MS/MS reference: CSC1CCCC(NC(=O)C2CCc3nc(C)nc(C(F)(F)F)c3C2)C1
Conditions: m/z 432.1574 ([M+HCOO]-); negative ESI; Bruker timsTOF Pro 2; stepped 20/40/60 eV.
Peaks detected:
BIG PEAKS, above 30% of base peak: [386.1537 [C18H23F3N3OS-],195.0748]
MID-SIZE PEAKS, 5-30%: [366.1477,346.1417,175.0689]
SMALL PEAKS, below 5%: [155.0613 [C10H7N2-]]
